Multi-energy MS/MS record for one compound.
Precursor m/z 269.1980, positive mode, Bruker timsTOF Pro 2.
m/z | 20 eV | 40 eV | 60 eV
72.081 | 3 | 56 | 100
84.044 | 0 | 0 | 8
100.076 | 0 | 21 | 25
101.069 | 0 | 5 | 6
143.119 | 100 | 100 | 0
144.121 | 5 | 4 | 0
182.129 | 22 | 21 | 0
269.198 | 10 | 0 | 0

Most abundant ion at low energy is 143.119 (C7H15N2O+); at high energy it is 72.081 (C4H10N+).
adduct: [M+H]+
fragments: 182.129 C9H16N3O+, 143.119 C7H15N2O+, 100.076 C5H10NO+, 72.081 C4H10N+
formula: C13H24N4O2
name: 2-{[(5-tert-butyl-1,3,4-oxadiazol-2-yl)methyl](methyl)amino}-N-(propan-2-yl)acetamide
smiles: CC(C)NC(=O)CN(C)Cc1nnc(C(C)(C)C)o1
